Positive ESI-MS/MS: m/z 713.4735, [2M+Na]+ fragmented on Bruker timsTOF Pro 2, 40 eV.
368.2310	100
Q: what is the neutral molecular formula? C20H31N3O2
